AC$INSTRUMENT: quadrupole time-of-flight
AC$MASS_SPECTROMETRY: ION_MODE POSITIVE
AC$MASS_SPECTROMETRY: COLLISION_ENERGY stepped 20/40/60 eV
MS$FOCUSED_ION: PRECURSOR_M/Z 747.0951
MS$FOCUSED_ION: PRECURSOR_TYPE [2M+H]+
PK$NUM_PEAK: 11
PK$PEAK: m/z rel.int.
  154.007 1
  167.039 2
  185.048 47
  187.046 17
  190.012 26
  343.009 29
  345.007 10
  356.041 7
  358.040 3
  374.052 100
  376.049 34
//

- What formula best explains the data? C15H11ClF3N3O3
- Substructure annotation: amide; benzene ring; pyridine; trifluoromethyl; aryl chloride
- Structure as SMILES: CNC(=O)c1cc(NC(=O)c2ccc(C(F)(F)F)[nH]c2=O)ccc1Cl
- What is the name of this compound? N-[4-chloro-3-(methylcarbamoyl)phenyl]-2-oxo-6-(trifluoromethyl)-1,2-dihydropyridine-3-carboxamide
